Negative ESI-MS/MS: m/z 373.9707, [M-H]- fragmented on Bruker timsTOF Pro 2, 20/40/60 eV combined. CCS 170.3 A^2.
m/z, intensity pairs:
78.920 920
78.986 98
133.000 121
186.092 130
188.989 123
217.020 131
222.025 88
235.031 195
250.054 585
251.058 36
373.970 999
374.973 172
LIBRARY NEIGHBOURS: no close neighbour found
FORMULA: C13H14BrNO5S
FRAGMENTS: 250.054 C12H12NO3S-, 235.031 C11H9NO3S-, 78.920 Br-
SMILES: CS(=O)(=O)c1cc(C(=O)N2CCCC2C(=O)O)ccc1Br
